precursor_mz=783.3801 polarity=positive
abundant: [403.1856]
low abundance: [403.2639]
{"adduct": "[2M+Na]+", "formula": "C20H24N6O2", "precursor_ion": "C40H48N12NaO4+", "fragments": "403.1856 C20H24N6NaO2+", "instrument": "Bruker timsTOF Pro 2", "collision_energy": "60 eV", "ccs": "273.7"}
